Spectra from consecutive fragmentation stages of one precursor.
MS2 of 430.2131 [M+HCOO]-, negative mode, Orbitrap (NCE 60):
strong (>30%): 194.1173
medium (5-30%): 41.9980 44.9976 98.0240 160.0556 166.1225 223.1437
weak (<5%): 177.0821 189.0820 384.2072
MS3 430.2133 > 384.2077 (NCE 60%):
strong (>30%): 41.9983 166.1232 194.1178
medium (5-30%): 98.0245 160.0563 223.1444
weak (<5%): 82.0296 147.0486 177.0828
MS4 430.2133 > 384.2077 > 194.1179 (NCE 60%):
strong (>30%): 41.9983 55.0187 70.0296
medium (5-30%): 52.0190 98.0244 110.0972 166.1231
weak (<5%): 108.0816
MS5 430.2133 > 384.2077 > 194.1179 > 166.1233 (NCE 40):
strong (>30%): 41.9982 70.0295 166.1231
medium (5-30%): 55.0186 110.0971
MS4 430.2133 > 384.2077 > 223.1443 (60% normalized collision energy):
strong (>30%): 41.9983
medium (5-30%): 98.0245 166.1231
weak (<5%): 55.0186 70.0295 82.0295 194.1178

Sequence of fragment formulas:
C23H29FN3O4- -(CH2O2)-> C22H27FN3O2- -(C11H11FN2)-> C11H16NO2- -(CO)-> C10H16NO-
C23H29FN3O4- -(CH2O2)-> C22H27FN3O2- -(C10H8FN)-> C12H19N2O2-
Formula	C22H28FN3O2
Smiles	O=C(NC1CCCCCC1)C1CC(=O)N(CCc2c[nH]c3ccc(F)cc23)C1
